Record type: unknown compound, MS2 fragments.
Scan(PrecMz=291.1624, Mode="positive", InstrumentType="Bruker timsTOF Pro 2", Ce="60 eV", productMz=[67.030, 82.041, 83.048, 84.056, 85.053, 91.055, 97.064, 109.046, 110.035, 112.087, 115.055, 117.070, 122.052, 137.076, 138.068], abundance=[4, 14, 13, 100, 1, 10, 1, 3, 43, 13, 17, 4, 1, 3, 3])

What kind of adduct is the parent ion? [M+H]+. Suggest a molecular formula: C15H19FN4O. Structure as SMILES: CCn1nccc1NC(=O)NC(C)c1ccc(C)c(F)c1. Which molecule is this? 3-(1-ethyl-1H-pyrazol-5-yl)-1-[(1R)-1-(3-fluoro-4-methylphenyl)ethyl]urea.
